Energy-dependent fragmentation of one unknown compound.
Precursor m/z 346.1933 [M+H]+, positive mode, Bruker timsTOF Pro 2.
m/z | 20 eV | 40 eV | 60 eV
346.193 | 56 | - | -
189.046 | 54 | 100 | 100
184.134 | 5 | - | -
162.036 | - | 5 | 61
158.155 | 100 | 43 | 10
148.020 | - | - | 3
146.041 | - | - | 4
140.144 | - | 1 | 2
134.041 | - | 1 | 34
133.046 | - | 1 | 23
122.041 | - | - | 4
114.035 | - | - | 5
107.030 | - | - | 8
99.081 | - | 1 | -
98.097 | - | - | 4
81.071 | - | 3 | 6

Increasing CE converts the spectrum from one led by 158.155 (C9H20NO+) to one led by 189.046 (C10H6FN2O+).
1. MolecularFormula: C19H24FN3O2
2. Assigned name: 3-(2-fluorophenyl)-N-[(oxan-2-yl)methyl]-N-propyl-1H-pyrazole-4-carboxamide
3. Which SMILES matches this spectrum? CCCN(CC1CCCCO1)C(=O)c1c[nH]nc1-c1ccccc1F
